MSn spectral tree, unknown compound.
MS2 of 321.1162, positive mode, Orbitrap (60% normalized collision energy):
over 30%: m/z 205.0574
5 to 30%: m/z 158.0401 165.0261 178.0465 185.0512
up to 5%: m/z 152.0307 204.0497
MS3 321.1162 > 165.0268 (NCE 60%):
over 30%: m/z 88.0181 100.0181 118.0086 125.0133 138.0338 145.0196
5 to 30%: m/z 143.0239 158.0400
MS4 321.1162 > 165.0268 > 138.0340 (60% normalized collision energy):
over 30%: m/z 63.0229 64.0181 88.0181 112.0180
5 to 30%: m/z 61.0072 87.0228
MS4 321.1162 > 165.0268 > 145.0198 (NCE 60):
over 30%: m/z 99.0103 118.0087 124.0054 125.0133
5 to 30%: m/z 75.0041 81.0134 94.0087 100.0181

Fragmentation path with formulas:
C15H15F2N4O2+ -(C7H12N2O2)-> C8H3F2N2+ -(FH)-> C8H2FN2+
Question: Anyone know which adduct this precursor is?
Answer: [M+H]+
Question: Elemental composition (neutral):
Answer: C15H14F2N4O2
Question: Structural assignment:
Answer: COC1CC(c2nnc(C)o2)N(c2c(F)cc(C#N)cc2F)C1
